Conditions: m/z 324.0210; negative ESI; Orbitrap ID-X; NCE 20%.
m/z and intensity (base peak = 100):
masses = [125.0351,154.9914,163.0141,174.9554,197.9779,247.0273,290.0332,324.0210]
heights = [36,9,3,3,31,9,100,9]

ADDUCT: [M-H]-
FORMULA: C13H12ClN3O3S
NAME: N-(4-chlorophenyl)-2-{[(2,6-dioxo-1,2,3,6-tetrahydro-4-pyrimidinyl)methyl]sulfanyl}acetamide
SMILES: O=C(CSCc1cc(=O)[nH]c(=O)[nH]1)Nc1ccc(Cl)cc1
